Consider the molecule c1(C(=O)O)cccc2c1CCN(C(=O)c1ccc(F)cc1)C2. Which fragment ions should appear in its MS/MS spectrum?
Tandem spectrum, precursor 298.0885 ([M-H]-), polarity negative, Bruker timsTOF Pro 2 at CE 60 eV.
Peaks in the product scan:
95.0308 100 C6H4F-
100.0201 14
103.0556 6 C8H7-
115.0552 7 C9H7-
120.0231 6
128.0485 5
130.0422 24 C9H6O-
130.0659 7 C9H8N-
131.0490 20 C9H7O-
133.0657 54 C9H9O-
154.0648 4
158.0600 7 C10H8NO-
190.0690 4
209.0797 6
225.0733 4 C15H10FO-
237.0741 6 C16H10FO-
